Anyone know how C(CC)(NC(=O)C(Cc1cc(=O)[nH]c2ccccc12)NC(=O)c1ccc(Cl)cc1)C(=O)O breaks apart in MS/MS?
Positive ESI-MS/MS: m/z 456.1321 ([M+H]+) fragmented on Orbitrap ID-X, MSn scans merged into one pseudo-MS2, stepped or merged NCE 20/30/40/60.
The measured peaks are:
Intense (over 30%)	75.023 [C6H3+] 138.994 [C7H4ClO+] 139.006 170.060 [C11H8NO+] 198.055 [C12H8NO2+] 353.068 [C19H14ClN2O3+]
Moderate (5 to 30%)	58.065 [C3H8N+] 74.015 [C6H2+] 110.999 [C6H4Cl+] 115.054 129.010 152.049 [C11H6N+] 154.065 [C11H8N+] 172.076 [C11H10NO+] 200.070 [C12H10NO2+] 301.118 [C16H17N2O4+] 325.073 [C18H14ClN2O2+]
Faint (up to 5%)	180.044 [C12H6NO+] 255.112 [C15H15N2O2+] 456.131 [C23H23ClN3O5+]
